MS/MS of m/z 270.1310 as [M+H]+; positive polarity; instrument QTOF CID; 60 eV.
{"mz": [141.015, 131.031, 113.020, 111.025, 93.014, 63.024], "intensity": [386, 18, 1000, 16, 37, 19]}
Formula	C14H17F2NO2
Smiles	CC(C)OC1CC(NC(=O)c2cccc(F)c2F)C1
